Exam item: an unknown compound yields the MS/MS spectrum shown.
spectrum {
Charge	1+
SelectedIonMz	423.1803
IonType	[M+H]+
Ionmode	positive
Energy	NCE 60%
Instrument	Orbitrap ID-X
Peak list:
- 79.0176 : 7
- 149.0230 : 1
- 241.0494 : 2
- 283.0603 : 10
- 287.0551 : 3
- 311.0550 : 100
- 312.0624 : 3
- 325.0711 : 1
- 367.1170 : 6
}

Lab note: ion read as [M+H]+, so M = 423.1803 - 1.0073 = 422.1730 Da.
Within 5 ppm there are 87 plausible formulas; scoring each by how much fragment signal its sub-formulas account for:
C25H26O6 +0.2 ppm, 100%
C23H28F2O3S +0.7 ppm, 100%
C18H26N6O4S -1.4 ppm, 100%
Coverage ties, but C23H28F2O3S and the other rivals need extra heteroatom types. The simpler C25H26O6 is right (+0.2 ppm; RDBE 13).
The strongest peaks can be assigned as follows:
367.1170 C21H19O6+, loss of butene (C4H8)
311.0550 C17H11O6+, loss of C8H16
287.0551 C15H11O6+, loss of C10H16
283.0603 C16H11O5+, loss of C9H16O
79.0176 C5H3O+, loss of C20H24O5
Our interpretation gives Epimedokoreanin B (C25H26O6): CC(C)=CCc1cc(-c2cc(=O)c3c(O)cc(O)c(CC=C(C)C)c3o2)cc(O)c1O
